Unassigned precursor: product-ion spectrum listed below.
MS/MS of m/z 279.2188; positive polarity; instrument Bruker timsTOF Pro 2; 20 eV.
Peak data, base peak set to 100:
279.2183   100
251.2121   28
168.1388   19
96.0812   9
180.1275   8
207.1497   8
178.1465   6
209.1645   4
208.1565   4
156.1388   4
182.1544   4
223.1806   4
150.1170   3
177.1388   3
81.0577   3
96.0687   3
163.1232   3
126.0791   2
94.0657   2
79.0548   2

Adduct [M+H]+ -> M = 279.2188 - 1.0073 = 278.2115 Da
The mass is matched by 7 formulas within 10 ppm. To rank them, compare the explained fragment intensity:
C15H26N4O +3.1 ppm, 90%
C12H27FN4O2 -1.0 ppm, 40%
C8H23FN10 +8.6 ppm, 29%
C13H31N2O2P -2.8 ppm, 16%
C12H30N4OS -9.0 ppm, 3%
Going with C15H26N4O here - most fragments fit it, +3.1 ppm off, RDBE 5.
Observed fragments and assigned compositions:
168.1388 C10H18NO+, loss of C5H9N3
156.1388 C9H18NO+, loss of C6H9N3
96.0812 C6H10N+, loss of C9H17N3O
Substructure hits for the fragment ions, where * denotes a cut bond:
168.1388 *CN1CCOCC(C2CCC2)C1
156.1388 *N1CCOCC(C2CCC2)C1
The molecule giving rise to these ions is CC(C)n1cc(CN2CCOCC(C3CCC3)C2)nn1 (C15H26N4O).
